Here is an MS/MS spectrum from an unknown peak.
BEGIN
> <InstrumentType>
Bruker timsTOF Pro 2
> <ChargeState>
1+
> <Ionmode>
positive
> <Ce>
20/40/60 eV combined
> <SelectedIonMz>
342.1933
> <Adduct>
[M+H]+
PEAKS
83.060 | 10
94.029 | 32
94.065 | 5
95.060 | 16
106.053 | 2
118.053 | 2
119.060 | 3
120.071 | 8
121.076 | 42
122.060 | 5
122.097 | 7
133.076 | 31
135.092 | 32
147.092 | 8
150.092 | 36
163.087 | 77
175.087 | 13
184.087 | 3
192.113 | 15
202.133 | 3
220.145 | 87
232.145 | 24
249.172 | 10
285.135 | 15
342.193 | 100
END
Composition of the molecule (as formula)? C18H23N5O2
Functional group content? amide, lactam, imidazole
SMILES: Cn1ccnc1C1C(CNC(=O)c2cc[nH]c2)CCC(=O)N1C1CC1
